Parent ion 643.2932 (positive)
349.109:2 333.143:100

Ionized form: [2M+Na]+. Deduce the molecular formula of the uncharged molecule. C15H22N2O5. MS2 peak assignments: 333.143 C15H22N2NaO5+. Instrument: Bruker timsTOF Pro 2. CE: 40 eV. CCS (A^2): 247.4.
